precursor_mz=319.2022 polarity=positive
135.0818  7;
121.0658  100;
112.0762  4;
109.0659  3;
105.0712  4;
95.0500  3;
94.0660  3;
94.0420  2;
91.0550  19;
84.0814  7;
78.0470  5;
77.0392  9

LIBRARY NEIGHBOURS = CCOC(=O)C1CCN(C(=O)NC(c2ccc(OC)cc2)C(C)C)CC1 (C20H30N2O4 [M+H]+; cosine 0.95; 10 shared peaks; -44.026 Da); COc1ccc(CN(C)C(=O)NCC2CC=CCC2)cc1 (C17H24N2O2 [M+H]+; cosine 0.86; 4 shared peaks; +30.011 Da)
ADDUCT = [M+H]+
NEUTRAL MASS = 318.1943
FORMULA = C18H26N2O3
DIAGNOSTIC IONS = 77.0392 = phenyl
SMILES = COc1ccc(C(C)(C)CNC(=O)C2CCCCC(=O)N2)cc1
INSTRUMENT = Bruker timsTOF Pro 2
COLLISION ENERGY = 60 eV
CCS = 170.1
